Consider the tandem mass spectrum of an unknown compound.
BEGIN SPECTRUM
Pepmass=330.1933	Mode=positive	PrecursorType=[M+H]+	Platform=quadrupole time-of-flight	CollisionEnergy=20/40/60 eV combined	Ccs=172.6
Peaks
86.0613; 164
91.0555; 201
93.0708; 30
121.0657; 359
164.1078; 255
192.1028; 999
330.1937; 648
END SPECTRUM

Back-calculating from [M+H]+, 330.1933 - 1.0073 yields a neutral mass of 329.1860 Da.
How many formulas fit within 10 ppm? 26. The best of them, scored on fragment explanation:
C14H24FN5O3 -0.9 ppm, 100%
C15H28N3O3P -2.4 ppm, 100%
C17H23N5O2 +2.6 ppm, 100%
C11H25F2N5O4 -4.4 ppm, 100%
Equal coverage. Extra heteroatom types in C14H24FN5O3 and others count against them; C17H23N5O2 stands (+2.6 ppm, RDBE 9).
How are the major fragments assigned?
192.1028 C11H14NO2+, loss of C6H10N4
164.1078 C10H14NO+, loss of C7H10N4O
121.0657 C8H9O+, loss of C9H15N5O
93.0708 C7H9+, loss of C10H15N5O2
91.0555 C7H7+, loss of C10H17N5O2; benzyl/tropylium
86.0613 C4H8NO+, loss of C13H16N4O
Cleavage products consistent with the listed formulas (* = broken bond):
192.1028 *Cc1ccccc1OCC(=O)N(C)C
121.0657 *COc1ccccc1C*
93.0708 *Cc1ccccc1*
91.0555 *Cc1ccccc1*
Output: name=N,N-dimethyl-2-{2-[({5H,6H,7H,8H-[1,2,4]triazolo[1,5-a]pyridin-6-yl}amino)methyl]phenoxy}acetamide; formula=C17H23N5O2; smiles=CN(C)C(=O)COc1ccccc1CNC1CCc2ncnn2C1
The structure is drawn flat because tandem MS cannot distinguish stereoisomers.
